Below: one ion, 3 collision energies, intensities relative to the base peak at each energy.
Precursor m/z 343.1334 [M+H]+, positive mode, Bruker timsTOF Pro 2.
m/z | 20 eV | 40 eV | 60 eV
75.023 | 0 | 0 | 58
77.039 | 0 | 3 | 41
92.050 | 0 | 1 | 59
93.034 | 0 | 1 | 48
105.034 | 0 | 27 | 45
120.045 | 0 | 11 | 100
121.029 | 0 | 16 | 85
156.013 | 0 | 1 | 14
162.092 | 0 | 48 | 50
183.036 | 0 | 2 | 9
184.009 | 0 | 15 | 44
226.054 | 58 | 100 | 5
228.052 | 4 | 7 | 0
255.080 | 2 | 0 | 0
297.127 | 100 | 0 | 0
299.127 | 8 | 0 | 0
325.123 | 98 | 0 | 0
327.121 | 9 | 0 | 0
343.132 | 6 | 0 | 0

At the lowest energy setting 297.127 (C14H21N2O3S+) is the base peak; at the highest, 120.045 (C7H6NO+) is.
fragments: 325.123 C15H21N2O4S+; 297.127 C14H21N2O3S+; 226.054 C10H12NO3S+; 162.092 C10H12NO+; 156.013 C6H6NO2S+; 120.045 C7H6NO+; 105.034 C7H5O+; 92.050 C6H6N+
formula: C15H22N2O5S
smiles: CC(C)NS(=O)(=O)c1ccc(C(=O)NCC(C)(C)C(=O)O)cc1
